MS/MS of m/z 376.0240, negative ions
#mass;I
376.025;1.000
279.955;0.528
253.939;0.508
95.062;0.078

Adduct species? [M-H]-
Calc. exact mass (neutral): 377.0310
So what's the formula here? C15H16BrN5S
In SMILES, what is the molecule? Cc1cc(C)n(CCSc2nnc(-c3ccccc3Br)[nH]2)n1
Instrument: Bruker timsTOF Pro 2
Which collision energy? 20 eV
Collision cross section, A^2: 182.1
